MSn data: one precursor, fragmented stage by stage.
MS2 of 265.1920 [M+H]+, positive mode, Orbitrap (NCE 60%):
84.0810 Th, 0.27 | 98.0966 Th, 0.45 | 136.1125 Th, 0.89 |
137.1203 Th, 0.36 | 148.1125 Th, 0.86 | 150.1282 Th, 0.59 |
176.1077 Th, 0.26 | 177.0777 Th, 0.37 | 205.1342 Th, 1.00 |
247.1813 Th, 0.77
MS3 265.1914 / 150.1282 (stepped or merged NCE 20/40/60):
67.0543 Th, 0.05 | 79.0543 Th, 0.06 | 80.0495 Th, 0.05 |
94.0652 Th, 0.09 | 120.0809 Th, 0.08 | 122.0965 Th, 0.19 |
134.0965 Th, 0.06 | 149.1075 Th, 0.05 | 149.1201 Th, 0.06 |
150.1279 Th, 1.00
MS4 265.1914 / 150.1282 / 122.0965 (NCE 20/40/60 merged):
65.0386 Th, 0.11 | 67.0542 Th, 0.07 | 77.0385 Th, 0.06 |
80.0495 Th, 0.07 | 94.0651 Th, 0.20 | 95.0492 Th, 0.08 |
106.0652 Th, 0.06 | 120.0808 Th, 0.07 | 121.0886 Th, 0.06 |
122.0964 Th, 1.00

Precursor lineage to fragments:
C15H25N2O2+, minus C5H9NO2 gives C10H16N+, minus C2H4 gives C8H12N+
Formula	C15H24N2O2
Name	Oxymatrine
Smiles	O=C1CCCC2C3CCC[N+]4([O-])CCCC(CN12)C34
